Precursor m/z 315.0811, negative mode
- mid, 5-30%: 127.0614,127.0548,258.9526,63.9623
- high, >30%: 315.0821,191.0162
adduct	[M-H]-
formula	C16H16N2O3S
smiles	CC(C)c1noc(CS(=O)(=O)c2ccc3ccccc3c2)n1
instrument	Bruker timsTOF Pro 2
collision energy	20/40/60 eV combined
ccs	174.3
